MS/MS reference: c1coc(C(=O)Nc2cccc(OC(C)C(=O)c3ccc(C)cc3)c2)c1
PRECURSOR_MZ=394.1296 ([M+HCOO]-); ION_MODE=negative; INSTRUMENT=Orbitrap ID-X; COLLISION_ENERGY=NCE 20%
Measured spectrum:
44.998(12)
201.043(9) <C11H7NO3->
348.124(100) <C21H18NO4->
